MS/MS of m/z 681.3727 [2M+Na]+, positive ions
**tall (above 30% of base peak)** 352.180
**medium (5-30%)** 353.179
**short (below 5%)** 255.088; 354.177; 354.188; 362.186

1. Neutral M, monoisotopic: 329.1903
2. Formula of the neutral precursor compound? C19H24FN3O
3. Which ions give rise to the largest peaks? 352.180 C19H24FN3NaO+
4. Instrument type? Bruker timsTOF Pro 2
5. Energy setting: 60 eV
6. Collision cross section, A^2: 258.4
